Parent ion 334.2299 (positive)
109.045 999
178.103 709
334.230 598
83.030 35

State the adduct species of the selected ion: [M+H]+
exact_mass_neutral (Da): 333.2216
Candidate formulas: C19H28FN3O (+2.9 ppm), C14H28F5N3 (+6.9 ppm), C12H25F2N9 (+7.6 ppm); 14 CHNOPSFCl formulas within 10 ppm
Which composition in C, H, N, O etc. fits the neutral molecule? C19H28FN3O
Assign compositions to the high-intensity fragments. 178.103 C11H13FN+; 109.045 C7H6F+
Can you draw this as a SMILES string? CC(N)C1CCCN(C(=O)C2CCCN2Cc2ccc(F)cc2)C1
Instrument: Bruker timsTOF Pro 2
Energy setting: 20/40/60 eV combined
Collision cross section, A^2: 177.6
